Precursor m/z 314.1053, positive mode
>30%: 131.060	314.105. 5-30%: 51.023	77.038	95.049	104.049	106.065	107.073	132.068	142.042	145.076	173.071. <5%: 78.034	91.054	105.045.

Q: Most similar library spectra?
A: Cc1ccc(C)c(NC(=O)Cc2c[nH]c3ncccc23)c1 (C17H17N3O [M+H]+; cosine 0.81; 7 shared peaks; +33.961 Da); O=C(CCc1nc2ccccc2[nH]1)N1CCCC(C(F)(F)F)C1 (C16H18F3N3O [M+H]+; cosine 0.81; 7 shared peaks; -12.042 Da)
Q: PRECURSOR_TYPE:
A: [M+H]+
Q: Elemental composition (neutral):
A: C17H16ClN3O
Q: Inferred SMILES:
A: Cc1ccc(NC(=O)CCc2ccc3nc[nH]c3c2)cc1Cl
Q: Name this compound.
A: 3-(1H-1,3-BENZODIAZOL-5-YL)-N-(3-CHLORO-4-METHYLPHENYL)PROPANAMIDE
Q: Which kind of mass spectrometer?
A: Orbitrap ID-X, MSn scans merged into one pseudo-MS2
Q: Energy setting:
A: stepped or merged NCE 20/40/45/60
